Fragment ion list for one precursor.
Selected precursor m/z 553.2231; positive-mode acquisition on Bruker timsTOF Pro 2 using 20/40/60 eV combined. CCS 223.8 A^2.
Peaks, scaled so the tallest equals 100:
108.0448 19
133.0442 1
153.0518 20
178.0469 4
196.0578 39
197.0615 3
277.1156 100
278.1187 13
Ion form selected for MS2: [2M+H]+
Suggest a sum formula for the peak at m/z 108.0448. C6H6NO+
What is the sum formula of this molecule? C15H14F2N2O
Canonical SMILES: Cc1[nH]ccc1C(=O)N1CCc2c(F)ccc(F)c2C1
